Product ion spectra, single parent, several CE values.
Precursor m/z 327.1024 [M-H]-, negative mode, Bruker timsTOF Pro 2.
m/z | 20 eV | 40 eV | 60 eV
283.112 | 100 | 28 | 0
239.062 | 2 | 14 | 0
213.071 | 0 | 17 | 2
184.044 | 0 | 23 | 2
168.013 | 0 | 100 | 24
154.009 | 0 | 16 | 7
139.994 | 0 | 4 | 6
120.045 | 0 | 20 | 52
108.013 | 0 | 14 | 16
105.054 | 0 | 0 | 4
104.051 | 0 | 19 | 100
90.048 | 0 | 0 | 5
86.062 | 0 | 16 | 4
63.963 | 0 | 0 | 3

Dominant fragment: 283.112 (C13H19N2O3S-) at low energy, 104.051 (C7H6N-) at high energy.
Question: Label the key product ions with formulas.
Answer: 283.112 C13H19N2O3S-; 213.071 C9H13N2O2S-; 184.044 C8H10NO2S-; 168.013 C7H6NO2S-; 154.009 C7H6O2S-; 108.013 C2H6NO2S-; 104.051 C7H6N-; 86.062 C4H8NO-
Question: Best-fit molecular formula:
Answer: C14H20N2O5S
Question: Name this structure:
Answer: 2-({[4-(ethylsulfamoyl)phenyl]methyl}carbamoyl)-2,2-dimethylacetic acid
Question: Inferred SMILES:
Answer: CCNS(=O)(=O)c1ccc(CNC(=O)C(C)(C)C(=O)O)cc1
